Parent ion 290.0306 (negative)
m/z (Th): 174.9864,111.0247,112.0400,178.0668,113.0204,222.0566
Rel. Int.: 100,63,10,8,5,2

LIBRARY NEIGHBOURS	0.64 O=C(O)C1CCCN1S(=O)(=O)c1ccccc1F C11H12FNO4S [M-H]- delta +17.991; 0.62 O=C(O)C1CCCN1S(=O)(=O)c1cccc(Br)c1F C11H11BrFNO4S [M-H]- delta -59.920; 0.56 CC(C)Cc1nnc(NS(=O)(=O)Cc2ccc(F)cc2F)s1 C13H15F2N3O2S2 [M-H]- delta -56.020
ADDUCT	[M-H]-
CANDIDATE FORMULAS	C11H11F2NO4S (+0.7 ppm), C12H7F2N5S (-3.9 ppm), C14H10FNO3S (+4.6 ppm); 26 CHNOPSFCl formulas within 5 ppm
FORMULA	C11H11F2NO4S
FRAGMENTS	113.0204 C6H3F2-; 112.0400 C5H6NO2-
GROUPS	carboxylic acid, sulfonamide, benzene ring, pyrrolidine, aryl fluoride
SMILES	O=C(O)C1CCCN1S(=O)(=O)c1c(F)cccc1F
NAME	(2R)-1-(2,6-difluorobenzenesulfonyl)pyrrolidine-2-carboxylic acid
INSTRUMENT	Orbitrap ID-X
COLLISION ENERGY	NCE 20
